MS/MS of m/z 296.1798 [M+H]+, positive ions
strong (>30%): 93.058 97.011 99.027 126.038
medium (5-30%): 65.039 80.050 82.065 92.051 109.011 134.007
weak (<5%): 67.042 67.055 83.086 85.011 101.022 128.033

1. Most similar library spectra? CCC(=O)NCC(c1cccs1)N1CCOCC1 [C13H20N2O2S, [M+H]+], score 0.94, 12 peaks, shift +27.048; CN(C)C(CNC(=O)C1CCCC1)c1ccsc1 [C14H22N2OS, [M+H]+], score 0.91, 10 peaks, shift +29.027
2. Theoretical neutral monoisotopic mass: 295.1718
3. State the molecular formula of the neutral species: C15H25N3OS
4. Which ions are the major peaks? 126.038 C6H8NS+, 99.027 C5H7S+, 97.011 C5H5S+, 93.058 C6H7N+, 65.039 C5H5+
5. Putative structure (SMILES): CN(C)C(CNC(=O)NC(C)(C)C1CC1)c1cccs1
6. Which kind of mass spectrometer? Bruker timsTOF Pro 2
7. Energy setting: 60 eV
8. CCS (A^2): 172.1
